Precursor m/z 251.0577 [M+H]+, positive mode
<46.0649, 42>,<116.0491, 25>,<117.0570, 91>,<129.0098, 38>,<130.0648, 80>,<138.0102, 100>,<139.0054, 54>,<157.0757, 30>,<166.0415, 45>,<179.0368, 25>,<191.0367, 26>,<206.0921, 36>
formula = C12H11ClN2O2
fragments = 191.0367 C10H8ClN2+, 179.0368 C9H8ClN2+, 157.0757 C10H9N2+
smiles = CCc1c(C(=O)O)cnn1-c1ccccc1Cl
name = 1-(2-chlorophenyl)-5-ethyl-1H-pyrazole-4-carboxylic acid
instrument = Orbitrap ID-X
collision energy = NCE 60
